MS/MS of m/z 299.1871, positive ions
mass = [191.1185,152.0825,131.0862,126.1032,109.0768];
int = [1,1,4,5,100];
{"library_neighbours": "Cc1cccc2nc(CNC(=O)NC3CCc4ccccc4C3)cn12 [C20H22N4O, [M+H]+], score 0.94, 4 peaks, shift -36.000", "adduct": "[M+H]+", "neutral_mass": "298.1794", "candidate_formulas": "C17H22N4O (+1.6 ppm), C13H27FO6 (+2.2 ppm), C14H23FN4O2 (-2.3 ppm), C15H27N2O2P (-4.0 ppm), C11H24F2N4O3 (-6.1 ppm); 18 CHNOPSFCl formulas within 10 ppm", "formula": "C17H22N4O", "fragments": "131.0862 C10H11+, 126.1032 C6H12N3+, 109.0768 C6H9N2+", "smiles": "CC(NC(=O)NCC1CC1c1ccccc1)c1ccn(C)n1", "instrument": "Bruker timsTOF Pro 2", "collision_energy": "20 eV", "ccs": "171.9"}
